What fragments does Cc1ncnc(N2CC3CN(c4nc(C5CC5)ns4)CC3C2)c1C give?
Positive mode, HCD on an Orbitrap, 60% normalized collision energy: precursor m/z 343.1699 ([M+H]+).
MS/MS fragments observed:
343.170 21 C17H23N6S+
244.156 100
217.145 7 C12H17N4+
188.118 11 C11H14N3+
186.102 11 C11H12N3+
174.102 18 C10H12N3+
150.102 17 C8H12N3+
136.086 23 C7H10N3+
127.032 22 C5H7N2S+
124.087 6 C6H10N3+
109.076 21 C6H9N2+
100.021 9
94.065 4 C6H8N+
82.065 6 C5H8N+
68.049 5 C4H6N+
44.049 9 C2H6N+
